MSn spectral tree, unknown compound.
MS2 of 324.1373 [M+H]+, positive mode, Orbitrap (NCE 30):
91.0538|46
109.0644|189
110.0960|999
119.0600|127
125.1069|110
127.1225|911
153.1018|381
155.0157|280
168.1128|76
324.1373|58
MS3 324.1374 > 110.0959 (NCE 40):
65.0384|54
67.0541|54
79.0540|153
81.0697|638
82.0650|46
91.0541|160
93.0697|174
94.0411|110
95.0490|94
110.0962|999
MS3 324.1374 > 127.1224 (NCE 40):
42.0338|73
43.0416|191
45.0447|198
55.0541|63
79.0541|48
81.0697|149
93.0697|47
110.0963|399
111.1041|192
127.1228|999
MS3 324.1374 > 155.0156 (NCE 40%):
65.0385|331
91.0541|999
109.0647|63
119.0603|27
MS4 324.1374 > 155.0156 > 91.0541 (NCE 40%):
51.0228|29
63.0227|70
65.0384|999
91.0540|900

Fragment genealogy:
C15H22N3O3S+ -(C8H10N2O3S)-> C7H12N+
C15H22N3O3S+ -(C8H7NO3S)-> C7H15N2+
C15H22N3O3S+ -(C8H15N3O)-> C7H7O2S+ -(O2S)-> C7H7+
FORMULA	C15H21N3O3S
CLASS	Benzenoids > Benzene and substituted derivatives > Benzenesulfonamides
SMILES	Cc1ccc(S(=O)(=O)NC(=O)NN2CC3CCCC3C2)cc1
NAME	gliclazide
